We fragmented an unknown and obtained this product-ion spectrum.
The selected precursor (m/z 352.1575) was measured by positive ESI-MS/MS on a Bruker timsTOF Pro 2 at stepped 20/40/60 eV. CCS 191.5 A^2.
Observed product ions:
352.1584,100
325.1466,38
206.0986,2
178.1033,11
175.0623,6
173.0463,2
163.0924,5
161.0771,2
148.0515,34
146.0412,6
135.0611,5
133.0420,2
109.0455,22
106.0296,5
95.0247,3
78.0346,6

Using [M+H]+, the arithmetic 352.1575 - 1.0073 gives 351.1502 Da for M.
10 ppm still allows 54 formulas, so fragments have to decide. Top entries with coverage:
C11H20ClF2N9 +1.1 ppm, 93%
C16H19F2N5O2 -1.3 ppm, 74%
C19H18FN5O +2.0 ppm, 99%
C14H21N7O2S +7.1 ppm, 71%
C16H22FN5OS -7.6 ppm, 74%
The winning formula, C19H18FN5O, shows a +2.0 ppm deviation and RDBE 13.
Assign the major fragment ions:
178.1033 C11H13FN+, loss of C8H6N4O
175.0623 C8H7N4O+, loss of C11H12FN
163.0924 C11H12F+, loss of C8H7N5O
135.0611 C9H8F+, loss of C10H11N5O
109.0455 C7H6F+, loss of C12H13N5O; fluorobenzyl
106.0296 C6H4NO+, loss of C13H15FN4
Portions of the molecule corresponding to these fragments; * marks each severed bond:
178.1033 *N1CCC(Cc2ccc(F)cc2)C1
175.0623 *C(=O)c1ccc(-n2cncn2)nc1
163.0924 *CCC(C*)Cc1ccc(F)cc1
109.0455 *Cc1ccc(F)cc1
The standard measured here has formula C19H18FN5O and structure O=C(c1ccc(-n2cncn2)nc1)N1CCC(Cc2ccc(F)cc2)C1.
